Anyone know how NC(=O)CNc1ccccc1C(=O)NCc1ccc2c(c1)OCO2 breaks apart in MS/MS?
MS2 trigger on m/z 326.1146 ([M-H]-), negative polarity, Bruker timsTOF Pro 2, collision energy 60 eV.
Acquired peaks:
strong (>30%): 77.039 92.051 120.046 132.045 145.041
medium (5-30%): 91.019 93.035 102.034 131.037 156.032 248.059 249.066
Collision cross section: 179.9
